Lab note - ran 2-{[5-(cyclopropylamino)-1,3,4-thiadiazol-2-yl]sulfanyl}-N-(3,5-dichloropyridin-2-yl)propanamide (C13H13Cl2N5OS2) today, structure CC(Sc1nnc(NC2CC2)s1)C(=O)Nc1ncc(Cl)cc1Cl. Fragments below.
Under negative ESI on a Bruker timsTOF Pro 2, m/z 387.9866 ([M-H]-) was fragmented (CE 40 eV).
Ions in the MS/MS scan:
<peak_mz>89.948 185.963 143.982 172.001 113.017 160.967 200.972 217.933 168.964 124.990 177.929</peak_mz>
<I>1.00 0.27 0.21 0.15 0.13 0.09 0.07 0.05 0.04 0.03 0.03</I>
<label>"" "" "C4H4N2S2-" "C5H6N3S2-" "" "C5H3Cl2N2-" "" "" "" "C5H2ClN2-" ""</label>
